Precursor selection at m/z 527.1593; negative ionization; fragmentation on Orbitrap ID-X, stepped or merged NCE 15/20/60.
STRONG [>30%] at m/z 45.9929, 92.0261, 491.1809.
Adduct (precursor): [M+Cl]-. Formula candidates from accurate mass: C27H28N2O7 (+0.5 ppm), C20H40Cl2FN2O2PS (-2.1 ppm), C28H29F5S (-2.3 ppm), C13H31ClF5N8O2P (-3.5 ppm); 165 CHNOPSFCl formulas within 5 ppm. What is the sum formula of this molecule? C27H28N2O7. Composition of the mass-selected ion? C27H28ClN2O7-. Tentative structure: COCCOC(=O)C1=C(C)NC(C)=C(C(=O)OCC=Cc2ccccc2)C1c1cccc([N+](=O)[O-])c1. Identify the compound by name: cilnidipine.
